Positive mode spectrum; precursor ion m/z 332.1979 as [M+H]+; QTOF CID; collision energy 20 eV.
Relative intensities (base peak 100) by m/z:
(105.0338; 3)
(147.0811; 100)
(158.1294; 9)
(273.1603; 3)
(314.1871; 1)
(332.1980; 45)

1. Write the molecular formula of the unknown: C18H25N3O3
2. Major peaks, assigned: 158.1294 C7H16N3O+, 147.0811 C10H11O+, 105.0338 C7H5O+
3. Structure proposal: CNC(=O)CN1CCN(C(=O)C2(c3ccccc3)CCCO2)CC1
